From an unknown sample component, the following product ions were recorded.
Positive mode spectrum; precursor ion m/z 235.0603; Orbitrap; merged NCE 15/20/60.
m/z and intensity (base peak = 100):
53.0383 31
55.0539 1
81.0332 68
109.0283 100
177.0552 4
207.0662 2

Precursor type [M+H]+; M(neutral) = 235.0603 - 1.0073 = 234.0530 Da.
Note: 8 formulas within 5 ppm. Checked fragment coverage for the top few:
C12H10O5 +0.9 ppm, 99%
C10H12F2O2S +1.8 ppm, 99%
C9H11FO6 -4.0 ppm, 100%
C7H11ClN4O3 +4.5 ppm, 99%
C13H6N4O -4.9 ppm, 49%
Parsimony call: C12H10O5 (+0.9 ppm, RDBE 8) beats C9H11FO6, which covers the fragments equally but needs more heteroatom kinds.
MS2 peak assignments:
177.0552 C10H9O3+, loss of C2H2O2
109.0283 C6H5O2+, loss of C6H6O3
81.0332 C5H5O+, loss of C7H6O4
53.0383 C4H5+, loss of C8H6O5
Putative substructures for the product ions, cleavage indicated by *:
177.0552 *c1ccc(COCc2ccc(*)o2)o1
Compound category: Organooxygen compounds
Answer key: Cirsiumaldehyde (C12H10O5); SMILES O=Cc1ccc(COCc2ccc(C=O)o2)o1
